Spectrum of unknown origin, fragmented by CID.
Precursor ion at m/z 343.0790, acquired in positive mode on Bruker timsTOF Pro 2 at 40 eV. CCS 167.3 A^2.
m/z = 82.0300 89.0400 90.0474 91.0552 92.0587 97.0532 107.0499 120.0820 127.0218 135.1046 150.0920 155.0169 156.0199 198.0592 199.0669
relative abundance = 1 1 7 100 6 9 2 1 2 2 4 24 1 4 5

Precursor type [M+H]+; M(neutral) = 343.0790 - 1.0073 = 342.0717 Da.
112 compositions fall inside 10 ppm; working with C14H18N2O4S2 (+2.7 ppm; RDBE 7).
The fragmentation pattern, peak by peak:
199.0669 C9H13NO2S+, loss of C5H6NO2S
155.0169 C7H7O2S+, loss of C7H12N2O2S
97.0532 C5H7NO+, loss of C9H12NO3S2
91.0552 C7H7+, loss of C7H12N2O4S2; benzyl/tropylium
90.0474 C7H6+, loss of C7H13N2O4S2
Best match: Cc1cc(CS(=O)Cc2cccc(S(=O)(=O)N(C)C)c2)no1 [C14H18N2O4S2]
